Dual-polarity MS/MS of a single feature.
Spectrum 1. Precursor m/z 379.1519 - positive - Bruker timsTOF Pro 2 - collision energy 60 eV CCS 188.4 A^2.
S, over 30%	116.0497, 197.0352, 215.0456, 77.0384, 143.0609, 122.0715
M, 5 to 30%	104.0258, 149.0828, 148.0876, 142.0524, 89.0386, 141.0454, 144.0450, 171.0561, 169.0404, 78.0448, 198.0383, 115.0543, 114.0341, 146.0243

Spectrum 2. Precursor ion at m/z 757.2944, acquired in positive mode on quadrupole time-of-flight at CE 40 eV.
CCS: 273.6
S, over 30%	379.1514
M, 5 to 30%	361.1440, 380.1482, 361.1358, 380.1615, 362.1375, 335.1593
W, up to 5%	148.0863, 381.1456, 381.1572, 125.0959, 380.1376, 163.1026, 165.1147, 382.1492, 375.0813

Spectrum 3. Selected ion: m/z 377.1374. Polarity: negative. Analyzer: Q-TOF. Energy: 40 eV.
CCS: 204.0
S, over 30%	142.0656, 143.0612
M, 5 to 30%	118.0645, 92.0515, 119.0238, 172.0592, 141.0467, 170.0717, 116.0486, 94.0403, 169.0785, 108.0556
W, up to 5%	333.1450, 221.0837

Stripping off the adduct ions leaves 378.1446 from 379.1519 as [M+H]+; 378.1436 from 757.2944 as [2M+H]+; 378.1447 from 377.1374 as [M-H]-.
Q: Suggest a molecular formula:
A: C19H18N6O3
Q: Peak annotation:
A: from the [2M+H]+ precursor, 379.1514 C19H19N6O3+
Q: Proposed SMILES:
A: O=C(O)c1cc(C(=O)N2CCN(c3ncccn3)CC2)n(-c2ccccc2)n1
